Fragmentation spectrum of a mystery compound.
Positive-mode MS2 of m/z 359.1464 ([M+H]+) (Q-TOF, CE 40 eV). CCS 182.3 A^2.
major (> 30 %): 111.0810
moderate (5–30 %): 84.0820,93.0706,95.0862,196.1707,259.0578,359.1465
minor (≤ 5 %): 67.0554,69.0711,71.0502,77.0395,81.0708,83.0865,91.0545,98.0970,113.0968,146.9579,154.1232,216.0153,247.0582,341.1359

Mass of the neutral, [M+H]+ basis: 359.1464 - 1.0073 = 358.1391 Da
87 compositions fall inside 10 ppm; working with C16H26N2O3S2 (+1.8 ppm; RDBE 5).
Fragment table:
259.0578 C10H15N2O2S2+, loss of C6H12O
196.1707 C12H22NO+, loss of C4H5NO2S2
113.0968 C7H13O+, loss of C9H14N2O2S2
111.0810 C7H11O+, loss of C9H16N2O2S2
95.0862 C7H11+, loss of C9H16N2O3S2
93.0706 C7H9+, loss of C9H18N2O3S2
84.0820 C5H10N+, loss of C11H17NO3S2; tetrahydropyridinium (piperidine type)
Possible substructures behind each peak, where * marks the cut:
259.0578 *CN1CCC(NS(=O)(=O)c2cccs2)CC1
196.1707 *C1CCN(CC2CCOC(C)C2)CC1
113.0968 *CC1CCOC(C)C1
111.0810 *CC1CCOC(C)C1
Our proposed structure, CC1CC(CN2CCC(NS(=O)(=O)c3cccs3)CC2)CCO1, matches the formula C16H26N2O3S2.
